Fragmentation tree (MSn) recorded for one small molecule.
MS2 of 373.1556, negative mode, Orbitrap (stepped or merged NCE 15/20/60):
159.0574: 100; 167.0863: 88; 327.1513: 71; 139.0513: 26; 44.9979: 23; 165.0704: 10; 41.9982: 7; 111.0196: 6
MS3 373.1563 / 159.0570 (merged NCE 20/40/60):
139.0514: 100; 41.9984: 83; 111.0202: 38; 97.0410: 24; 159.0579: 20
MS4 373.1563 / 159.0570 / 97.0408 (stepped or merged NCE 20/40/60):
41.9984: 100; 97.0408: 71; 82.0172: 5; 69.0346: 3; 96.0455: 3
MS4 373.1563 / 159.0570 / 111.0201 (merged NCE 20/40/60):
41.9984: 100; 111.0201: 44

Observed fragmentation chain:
C20H22FN2O4-, minus C14H14O2 gives C6H8FN2O2-, minus C2H3FO gives C4H5N2O-
C20H22FN2O4-, minus C14H14O2 gives C6H8FN2O2-, minus C2H5F gives C4H3N2O2-
adduct: [M+HCOO]-
formula: C19H21FN2O2
smiles: CC(NC(=O)C(c1ccccc1)c1ccccc1)C(=O)NCCF
